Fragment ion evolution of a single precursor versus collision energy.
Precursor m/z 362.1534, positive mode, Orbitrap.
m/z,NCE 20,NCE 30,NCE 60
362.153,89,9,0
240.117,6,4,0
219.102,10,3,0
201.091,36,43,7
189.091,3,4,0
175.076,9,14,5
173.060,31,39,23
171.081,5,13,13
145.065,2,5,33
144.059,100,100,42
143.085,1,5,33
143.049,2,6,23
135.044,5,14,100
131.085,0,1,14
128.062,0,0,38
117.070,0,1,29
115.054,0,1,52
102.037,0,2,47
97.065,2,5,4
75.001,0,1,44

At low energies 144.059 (C5H10N3S+) dominates the spectrum; 135.044 (C8H7O2+) does so at high energies.
{"adduct": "[M+H]+", "formula": "C18H23N3O3S", "smiles": "c1cc2c(cc1C1(CNc3nc(CCC)ns3)CCOCC1)OCO2"}
